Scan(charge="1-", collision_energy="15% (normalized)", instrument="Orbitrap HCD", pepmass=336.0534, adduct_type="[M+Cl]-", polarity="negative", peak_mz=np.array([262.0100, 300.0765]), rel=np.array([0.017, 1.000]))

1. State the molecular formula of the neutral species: C13H11F4N3O
2. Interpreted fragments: 300.0765 C13H10F4N3O-
3. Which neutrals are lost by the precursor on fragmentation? ClH (hydrogen chloride) to 300.0765
4. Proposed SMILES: Cc1nc(Nc2ccc(OC(F)F)cc2)cc(C(F)F)n1
